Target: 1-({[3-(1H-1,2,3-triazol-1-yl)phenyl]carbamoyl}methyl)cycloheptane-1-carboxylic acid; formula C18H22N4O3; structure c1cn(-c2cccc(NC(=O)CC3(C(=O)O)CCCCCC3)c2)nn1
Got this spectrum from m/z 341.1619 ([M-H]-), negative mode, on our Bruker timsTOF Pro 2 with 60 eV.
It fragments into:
strong (>30%): 130.0533 159.0679
medium (5-30%): 90.0346 91.0425 104.0377 180.1026
weak (<5%): 104.0496 137.0961 157.0398
